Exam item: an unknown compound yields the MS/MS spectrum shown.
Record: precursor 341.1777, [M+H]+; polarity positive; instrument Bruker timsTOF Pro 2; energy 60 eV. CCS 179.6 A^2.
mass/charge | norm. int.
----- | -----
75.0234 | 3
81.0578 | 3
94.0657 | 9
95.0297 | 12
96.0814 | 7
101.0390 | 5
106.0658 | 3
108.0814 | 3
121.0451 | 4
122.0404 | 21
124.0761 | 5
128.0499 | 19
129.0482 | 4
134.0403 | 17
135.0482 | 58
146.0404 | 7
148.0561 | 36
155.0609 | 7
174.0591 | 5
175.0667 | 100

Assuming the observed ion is [M+H]+, M is 341.1777 - 1.0073 = 340.1704 Da.
Of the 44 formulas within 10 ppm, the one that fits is C19H21FN4O (+1.4 ppm, RDBE 11).
Key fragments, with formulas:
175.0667 C10H8FN2+, loss of C9H14N2O
155.0609 C10H7N2+, loss of C9H15FN2O
146.0404 C9H5FN+, loss of C10H17N3O
128.0499 C9H6N+, loss of C10H16FN3O
96.0814 C6H10N+, loss of C13H12FN3O
95.0297 C6H4F+, loss of C13H18N4O
94.0657 C6H8N+, loss of C13H14FN3O
For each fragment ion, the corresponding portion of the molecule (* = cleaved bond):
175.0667 *Cc1ccn(-c2ccccc2F)n1
155.0609 *Cc1ccn(-c2ccccc2*)n1
96.0814 *C(*)c1cccn1C
95.0297 *c1ccccc1F
The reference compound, Cn1cccc1C1COCCN1Cc1ccn(-c2ccccc2F)n1, has the formula C19H21FN4O.
